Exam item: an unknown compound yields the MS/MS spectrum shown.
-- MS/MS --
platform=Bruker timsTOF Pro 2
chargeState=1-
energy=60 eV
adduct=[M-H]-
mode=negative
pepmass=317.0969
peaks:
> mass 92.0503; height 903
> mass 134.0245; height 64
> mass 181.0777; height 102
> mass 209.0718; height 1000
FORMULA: C16H18N2O3S
GROUPS: amide, sulfone, benzene ring, pyridine
SMILES: O=S(=O)(c1ccccc1NC(=O)c1ccc(C)nc1)C(C)C
NAME: 6-methyl-N-[2-(propane-2-sulfonyl)phenyl]pyridine-3-carboxamide
